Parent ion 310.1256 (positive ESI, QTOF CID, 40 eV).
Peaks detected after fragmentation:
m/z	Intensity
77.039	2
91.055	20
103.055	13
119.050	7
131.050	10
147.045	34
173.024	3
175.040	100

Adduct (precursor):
[M+H]+
Mass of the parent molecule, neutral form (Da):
309.1176
Formula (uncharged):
C16H17F2NO3
Give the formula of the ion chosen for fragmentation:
C16H18F2NO3+
Exercise: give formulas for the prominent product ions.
175.040 C10H7O3+; 91.055 C7H7+
Structural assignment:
O=C(O)c1oc2ccccc2c1CN(CC(F)F)C1CCC1
